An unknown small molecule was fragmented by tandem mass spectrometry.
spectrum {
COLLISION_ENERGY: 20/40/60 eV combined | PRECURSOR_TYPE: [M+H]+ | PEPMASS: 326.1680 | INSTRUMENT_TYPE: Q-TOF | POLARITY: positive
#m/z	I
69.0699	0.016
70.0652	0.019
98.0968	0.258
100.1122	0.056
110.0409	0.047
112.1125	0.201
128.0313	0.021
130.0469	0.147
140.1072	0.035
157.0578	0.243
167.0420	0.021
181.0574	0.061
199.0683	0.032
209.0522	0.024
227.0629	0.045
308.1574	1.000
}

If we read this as [M+H]+, the neutral should be 326.1680 - 1.0073 = 325.1607 Da.
Taking C16H21F2N3O2 from the 30 candidates at 10 ppm (+1.7 ppm error, RDBE 7).
Fragment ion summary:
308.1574 C16H20F2N3O+, loss of water (H2O)
181.0574 C9H7F2N2+, loss of C7H15NO2
157.0578 C7H7F2N2+, loss of C9H15NO2
130.0469 C6H6F2N+, loss of C10H16N2O2
112.1125 C7H14N+, loss of C9H8F2N2O2
100.1122 C6H14N+, loss of C10H8F2N2O2
98.0968 C6H12N+, loss of C10H10F2N2O2
Fragmentation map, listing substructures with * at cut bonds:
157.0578 *CNc1cc(F)c(F)cc1N*
100.1122 *N1CCCC(C)C1
98.0968 *N1CCCC(C)C1
ID: CC(=O)Nc1cc(F)c(F)cc1NCC(=O)N1CCCC(C)C1  FORMULA: C16H21F2N3O2
Why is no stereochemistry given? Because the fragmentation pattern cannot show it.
